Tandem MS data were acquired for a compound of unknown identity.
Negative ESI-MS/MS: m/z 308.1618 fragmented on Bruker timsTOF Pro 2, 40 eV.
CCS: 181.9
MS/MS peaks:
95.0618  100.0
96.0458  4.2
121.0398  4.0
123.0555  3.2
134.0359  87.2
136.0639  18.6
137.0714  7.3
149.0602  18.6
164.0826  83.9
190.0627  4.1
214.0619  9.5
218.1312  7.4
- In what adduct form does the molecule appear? [M-H]-
- Based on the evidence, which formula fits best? C15H23N3O4
- Substructure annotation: carboxylic acid, amide, pyrazole
- In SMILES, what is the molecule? CCOC1CC(NC(=O)c2cn(C)nc2C)(C(=O)O)C1(C)C
